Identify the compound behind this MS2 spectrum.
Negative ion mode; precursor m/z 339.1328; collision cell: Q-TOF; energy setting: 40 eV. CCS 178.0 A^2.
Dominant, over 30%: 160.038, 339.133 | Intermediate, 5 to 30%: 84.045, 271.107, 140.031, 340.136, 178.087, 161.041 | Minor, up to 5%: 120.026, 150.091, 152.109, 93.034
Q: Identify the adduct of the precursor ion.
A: [M-H]-
Q: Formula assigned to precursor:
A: C17H18F3N2O2-
Q: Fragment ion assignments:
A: 271.107 C13H14F3N2O-, 178.087 C10H12NO2-, 160.038 C7H5F3N-, 140.031 C7H4F2N-, 84.045 C4H6NO-
Q: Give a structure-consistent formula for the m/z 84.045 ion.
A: C4H6NO-
Q: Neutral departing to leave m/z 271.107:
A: C4H4O
Q: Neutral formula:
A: C17H19F3N2O2
Q: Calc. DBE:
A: 8
Q: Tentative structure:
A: O=C(Nc1ccccc1C(F)(F)F)C1CCN(C(=O)C2CC2)CC1
